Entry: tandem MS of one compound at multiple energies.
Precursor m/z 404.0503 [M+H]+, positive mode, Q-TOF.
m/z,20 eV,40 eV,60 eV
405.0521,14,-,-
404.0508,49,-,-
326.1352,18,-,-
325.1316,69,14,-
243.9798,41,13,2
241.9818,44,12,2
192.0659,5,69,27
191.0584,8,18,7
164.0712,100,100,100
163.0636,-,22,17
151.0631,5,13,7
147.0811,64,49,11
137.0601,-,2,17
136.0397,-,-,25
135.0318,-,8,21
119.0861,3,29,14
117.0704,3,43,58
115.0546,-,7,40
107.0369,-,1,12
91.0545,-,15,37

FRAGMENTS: 325.1316 C19H19NO4+; 241.9818 C9H9BrNO2+; 192.0659 C10H10NO3+; 191.0584 C10H9NO3+; 164.0712 C9H10NO2+; 163.0636 C9H9NO2+; 151.0631 C8H9NO2+; 147.0811 C10H11O+
FORMULA: C19H18BrNO4
SMILES: O=C(COc1ccc2c(c1)CCC2)Nc1cc2c(cc1Br)OCCO2
NAME: N-(7-bromo-2,3-dihydro-1,4-benzodioxin-6-yl)-2-(2,3-dihydro-1H-inden-5-yloxy)acetamide
